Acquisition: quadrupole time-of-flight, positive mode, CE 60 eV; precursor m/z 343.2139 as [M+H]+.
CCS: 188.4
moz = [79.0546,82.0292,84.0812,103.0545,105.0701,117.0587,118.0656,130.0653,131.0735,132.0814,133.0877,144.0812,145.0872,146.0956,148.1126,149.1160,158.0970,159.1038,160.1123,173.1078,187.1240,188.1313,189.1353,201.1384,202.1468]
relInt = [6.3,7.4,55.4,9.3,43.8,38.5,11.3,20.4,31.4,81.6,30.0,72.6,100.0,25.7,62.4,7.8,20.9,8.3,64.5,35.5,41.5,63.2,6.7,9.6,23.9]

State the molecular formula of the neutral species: C19H26N4O2
Moieties: amide; tertiary amine; aniline nitrogen; benzene ring; piperazine
Identify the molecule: 2-[4-(2,5-dimethylphenyl)piperazin-1-yl]-N-(3-methyl-1,2-oxazol-5-yl)propanamide
Elucidated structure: Cc1ccc(C)c(N2CCN(C(C)C(=O)Nc3cc(C)no3)CC2)c1
